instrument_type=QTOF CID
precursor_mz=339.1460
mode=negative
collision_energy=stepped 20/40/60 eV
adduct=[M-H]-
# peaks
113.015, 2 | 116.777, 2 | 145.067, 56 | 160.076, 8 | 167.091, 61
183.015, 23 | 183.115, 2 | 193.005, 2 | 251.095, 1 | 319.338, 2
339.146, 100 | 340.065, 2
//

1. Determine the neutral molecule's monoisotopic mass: 340.1535
2. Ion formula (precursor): C18H19N4O3-
3. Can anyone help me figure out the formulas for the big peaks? 160.076 C10H10NO-; 145.067 C10H9O-
4. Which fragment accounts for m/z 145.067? C10H9O-
5. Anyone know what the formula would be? C18H20N4O3
6. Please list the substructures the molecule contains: amide, benzene ring, morpholine, furan
7. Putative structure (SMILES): CCc1oc2ccccc2c1C(=O)N1CCOC(c2nc(C)n[nH]2)C1
8. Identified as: 4-(2-ethyl-1-benzofuran-3-carbonyl)-2-(3-methyl-1H-1,2,4-triazol-5-yl)morpholine
